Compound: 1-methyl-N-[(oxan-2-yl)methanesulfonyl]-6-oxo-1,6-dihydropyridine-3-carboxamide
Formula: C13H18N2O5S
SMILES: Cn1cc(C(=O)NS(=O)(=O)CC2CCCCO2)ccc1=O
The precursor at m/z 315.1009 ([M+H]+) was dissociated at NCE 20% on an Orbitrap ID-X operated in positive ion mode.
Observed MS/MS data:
315.101(34) | 233.023(7) | 136.039(100) | 135.055(7)
